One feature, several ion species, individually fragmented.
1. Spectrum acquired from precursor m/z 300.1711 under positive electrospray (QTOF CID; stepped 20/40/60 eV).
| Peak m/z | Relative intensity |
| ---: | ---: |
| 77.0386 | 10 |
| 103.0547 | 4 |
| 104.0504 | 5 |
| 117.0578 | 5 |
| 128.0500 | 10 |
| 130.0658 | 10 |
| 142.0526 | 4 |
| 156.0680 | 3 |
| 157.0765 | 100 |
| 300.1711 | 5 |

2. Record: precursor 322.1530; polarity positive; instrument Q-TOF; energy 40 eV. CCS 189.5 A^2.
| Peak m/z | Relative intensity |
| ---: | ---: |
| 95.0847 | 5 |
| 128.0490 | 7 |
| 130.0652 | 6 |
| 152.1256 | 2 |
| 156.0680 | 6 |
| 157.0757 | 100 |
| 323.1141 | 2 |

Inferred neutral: 299.1638 from 300.1711 as [M+H]+, 299.1638 from 322.1530 as [M+Na]+
formula: C17H21N3O2
fragments: from the [M+Na]+ precursor, 157.0757 C10H9N2+, 156.0680 C10H8N2+, 128.0490 C9H6N+, 95.0847 C7H11+
smiles: CC1C(C(=O)O)CCCN1Cc1cnn(-c2ccccc2)c1
